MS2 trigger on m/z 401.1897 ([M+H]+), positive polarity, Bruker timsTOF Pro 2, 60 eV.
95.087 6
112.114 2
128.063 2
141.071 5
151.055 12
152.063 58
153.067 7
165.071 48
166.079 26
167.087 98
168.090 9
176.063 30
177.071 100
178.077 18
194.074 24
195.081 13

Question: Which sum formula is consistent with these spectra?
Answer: C22H28N2O3S
Question: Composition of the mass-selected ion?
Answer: C22H29N2O3S+
Question: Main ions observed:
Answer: 177.071 C14H9+; 167.087 C13H11+; 152.063 C12H8+
Question: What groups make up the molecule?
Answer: amide; sulfonamide; benzene ring
Question: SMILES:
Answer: CS(=O)(=O)NC1CCCCC1CNC(=O)C1CC1c1ccc2ccccc2c1
